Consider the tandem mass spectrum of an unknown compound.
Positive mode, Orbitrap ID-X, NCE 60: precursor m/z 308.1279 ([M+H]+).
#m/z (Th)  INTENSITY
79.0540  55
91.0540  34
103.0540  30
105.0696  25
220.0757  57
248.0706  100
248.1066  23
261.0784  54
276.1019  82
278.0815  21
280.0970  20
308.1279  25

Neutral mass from [M+H]+: 308.1279 - 1.0073 = 307.1206 Da.
Within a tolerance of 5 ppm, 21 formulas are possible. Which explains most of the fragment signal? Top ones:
C9H15F2N7O3 +0.6 ppm, 100%
C19H17NO3 -0.7 ppm, 100%
C10H19FN5O3P -1.1 ppm, 100%
C11H21N3O5S +1.4 ppm, 86%
C11H19ClFN5O2 -1.7 ppm, 94%
Candidate C19H17NO3 preferred (-0.7 ppm, RDBE 12); candidates such as C9H15F2N7O3 achieve the same coverage only with more heteroatom kinds.
Key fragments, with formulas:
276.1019 C18H14NO2+, loss of methanol (CH4O)
261.0784 C17H11NO2+, loss of C2H7O
248.0706 C16H10NO2+, loss of C3H8O
220.0757 C15H10NO+, loss of C4H8O2
79.0540 C6H7+, loss of C13H11NO3
Rough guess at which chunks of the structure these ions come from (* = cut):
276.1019 *C(=O)c1cn(-c2ccc(CC)cc2)c(=O)c2ccccc12
261.0784 *Cc1ccc(-n2cc(C(*)=O)c3ccccc3c2=O)cc1
248.0706 *C(=O)c1cn(-c2ccc(*)cc2)c(=O)c2ccccc12
220.0757 *c1ccc(-n2cc(*)c3ccccc3c2=O)cc1
Structure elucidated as CCc1ccc(-n2cc(C(=O)OC)c3ccccc3c2=O)cc1; its formula is C19H17NO3.
